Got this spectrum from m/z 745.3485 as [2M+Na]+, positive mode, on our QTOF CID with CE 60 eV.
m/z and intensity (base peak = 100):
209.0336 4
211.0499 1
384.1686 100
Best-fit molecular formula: C22H23N3O2
Identify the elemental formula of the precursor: C44H46N6NaO4+
Major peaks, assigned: 384.1686 C22H23N3NaO2+; 209.0336 C12H5N2O2+
Structure, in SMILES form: Cc1ccccc1C1CCN(C(=O)c2nn(-c3ccccc3)cc2O)CC1
